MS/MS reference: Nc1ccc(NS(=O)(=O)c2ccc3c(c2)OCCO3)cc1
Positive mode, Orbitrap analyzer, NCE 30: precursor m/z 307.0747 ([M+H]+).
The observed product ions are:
DOMINANT, above 30% of base peak: [107.0600]
INTERMEDIATE, 5-30%: [91.0540	108.0679	307.0753]
